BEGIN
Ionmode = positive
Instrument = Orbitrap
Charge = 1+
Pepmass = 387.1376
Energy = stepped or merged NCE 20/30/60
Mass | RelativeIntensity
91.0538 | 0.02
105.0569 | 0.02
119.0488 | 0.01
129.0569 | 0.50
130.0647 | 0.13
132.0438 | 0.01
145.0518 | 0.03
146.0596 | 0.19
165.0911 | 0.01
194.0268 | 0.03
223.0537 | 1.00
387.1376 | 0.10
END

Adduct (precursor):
[M+H]+
Monoisotopic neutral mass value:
386.1300
Which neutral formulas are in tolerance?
C20H22N2O4S (+0.8 ppm), C18H24F2N2OS2 (+1.3 ppm), C15H23ClN6O2S (+3.0 ppm); 68 CHNOPSFCl formulas within 5 ppm
What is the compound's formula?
C20H22N2O4S
MS2 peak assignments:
223.0537 C10H11N2O2S+; 146.0596 C9H8NO+; 129.0569 C9H7N+
Loss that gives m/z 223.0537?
C10H12O2
Q: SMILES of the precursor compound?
c12ccncc1cccc2S(=O)(=O)N(C)C(CO)c1ccc(OCC)cc1
